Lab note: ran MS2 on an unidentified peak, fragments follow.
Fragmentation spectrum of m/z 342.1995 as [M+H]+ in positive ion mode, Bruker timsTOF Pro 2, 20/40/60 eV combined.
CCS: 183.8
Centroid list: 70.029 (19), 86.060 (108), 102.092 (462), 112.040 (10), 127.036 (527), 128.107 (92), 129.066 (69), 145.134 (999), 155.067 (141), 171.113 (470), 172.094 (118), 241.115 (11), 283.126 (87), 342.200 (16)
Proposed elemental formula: C17H25F2N3O2
Candidate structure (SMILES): CCC(NC(=O)NC(C)CC(=O)NC(C)C)c1cc(F)ccc1F
